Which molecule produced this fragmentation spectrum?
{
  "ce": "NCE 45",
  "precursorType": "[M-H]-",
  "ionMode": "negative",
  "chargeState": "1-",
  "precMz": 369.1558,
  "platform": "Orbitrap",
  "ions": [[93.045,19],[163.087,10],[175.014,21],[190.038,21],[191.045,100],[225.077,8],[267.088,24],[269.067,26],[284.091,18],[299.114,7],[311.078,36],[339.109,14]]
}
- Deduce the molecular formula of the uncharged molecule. C19H22N4O4
- Groups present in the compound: amide; methoxy; benzene ring; pyridine
- Assigned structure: COc1ccc(NC(C)=O)cc1NC(=O)c1ccnc(NC(=O)C(C)C)c1
